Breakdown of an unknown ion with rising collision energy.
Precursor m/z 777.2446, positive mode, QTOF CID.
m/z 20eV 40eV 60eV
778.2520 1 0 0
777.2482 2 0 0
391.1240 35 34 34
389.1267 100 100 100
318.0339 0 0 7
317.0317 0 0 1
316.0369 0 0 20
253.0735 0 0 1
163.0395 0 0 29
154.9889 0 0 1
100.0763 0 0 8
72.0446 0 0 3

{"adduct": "[2M+H]+", "formula": "C20H21ClN2O4", "smiles": "CCN(CC)C(=O)c1ccc(NC(=O)c2cccc3c2OCCO3)cc1Cl"}
